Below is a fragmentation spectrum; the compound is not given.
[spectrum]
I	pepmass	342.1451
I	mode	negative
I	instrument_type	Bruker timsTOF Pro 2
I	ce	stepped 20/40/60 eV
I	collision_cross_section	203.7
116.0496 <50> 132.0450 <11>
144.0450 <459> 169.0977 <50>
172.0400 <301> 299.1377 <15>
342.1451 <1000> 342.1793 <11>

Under [M-H]-, neutral M equals 342.1451 + 1.0073 = 343.1524 Da.
Entry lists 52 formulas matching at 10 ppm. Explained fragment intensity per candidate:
C12H22N7O3P +0.6 ppm, 100%
C18H21N3O4 -2.4 ppm, 100%
C14H17N9O2 +5.4 ppm, 100%
Fragment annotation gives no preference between C18H21N3O4 and C14H17N9O2; C18H21N3O4 is the formula (-2.4 ppm, RDBE 10).
Can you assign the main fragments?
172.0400 C10H6NO2-, loss of C8H14N2O2
169.0977 C8H13N2O2-, loss of C10H7NO2
144.0450 C9H6NO-, loss of C9H14N2O3
116.0496 C8H6N-, loss of C10H14N2O4
Identified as NC(=O)C12CCOCC1CN(C(=O)CN1C(=O)Cc3ccccc31)C2 (molecular formula C18H21N3O4).
